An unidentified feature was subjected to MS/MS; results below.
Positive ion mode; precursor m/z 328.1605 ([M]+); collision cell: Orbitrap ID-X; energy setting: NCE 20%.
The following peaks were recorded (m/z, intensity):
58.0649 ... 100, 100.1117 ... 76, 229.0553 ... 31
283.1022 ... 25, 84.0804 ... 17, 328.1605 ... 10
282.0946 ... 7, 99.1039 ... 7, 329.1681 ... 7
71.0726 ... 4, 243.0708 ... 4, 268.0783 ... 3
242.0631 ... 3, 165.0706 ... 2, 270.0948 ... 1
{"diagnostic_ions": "58.0649 = dimethyliminium", "formula": "C19H24N2OS", "rdbe": "9", "class": "Organoheterocyclic compounds > Benzothiazines > Phenothiazines", "groups": "methoxy, tertiary amine, aniline nitrogen, benzene ring", "name": "Levomepromazine", "smiles": "COc1ccc2c(c1)N(CC(C)CN(C)C)c1ccccc1S2"}
